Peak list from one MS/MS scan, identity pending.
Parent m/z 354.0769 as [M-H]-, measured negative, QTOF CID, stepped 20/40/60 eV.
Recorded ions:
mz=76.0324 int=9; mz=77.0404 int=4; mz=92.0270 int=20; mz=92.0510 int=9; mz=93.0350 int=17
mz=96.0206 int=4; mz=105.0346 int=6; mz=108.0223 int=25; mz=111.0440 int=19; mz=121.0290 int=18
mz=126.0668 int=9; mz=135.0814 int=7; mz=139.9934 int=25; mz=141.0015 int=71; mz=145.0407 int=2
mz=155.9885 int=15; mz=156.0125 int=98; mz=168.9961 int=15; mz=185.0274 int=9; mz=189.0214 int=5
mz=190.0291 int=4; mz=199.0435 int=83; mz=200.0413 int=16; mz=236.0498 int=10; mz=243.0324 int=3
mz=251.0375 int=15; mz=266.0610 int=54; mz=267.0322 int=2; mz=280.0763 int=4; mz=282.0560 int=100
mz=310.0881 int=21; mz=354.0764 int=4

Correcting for [M-H]-, the parent compound comes out at 354.0769 + 1.0073 = 355.0842 Da.
Of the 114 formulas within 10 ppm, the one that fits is C14H17N3O6S (+1.0 ppm, RDBE 8).
Product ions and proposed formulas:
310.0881 C13H16N3O4S-, loss of carbon dioxide (CO2)
282.0560 C11H12N3O4S-, loss of C3H4O2
266.0610 C11H12N3O3S-, loss of C3H4O3
156.0125 C6H6NO2S-, loss of C8H10N2O4
141.0015 C6H5O2S-, loss of C8H11N3O4
139.9934 C4H2N3OS-, loss of C10H14O5
121.0290 C7H5O2-, loss of C7H11N3O4S
111.0440 C6H7O2-, loss of C8H9N3O4S
92.0270 C4H2N3-, loss of C10H14O6S
Bond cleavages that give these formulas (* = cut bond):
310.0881 *c1cc(S(=O)(=O)Nc2cc(OC)n(C)n2)ccc1OCC
282.0560 *Oc1ccc(S(=O)(=O)Nc2cc(OC)n(C)n2)cc1*
266.0610 *c1ccc(S(=O)(=O)Nc2cc(OC)n(C)n2)cc1*
121.0290 *c1ccc(*)c(C(=O)O)c1
This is 2-ethoxy-5-[(5-methoxy-1-methyl-1H-pyrazol-3-yl)sulfamoyl]benzoic acid (C14H17N3O6S): CCOc1ccc(S(=O)(=O)Nc2cc(OC)n(C)n2)cc1C(=O)O
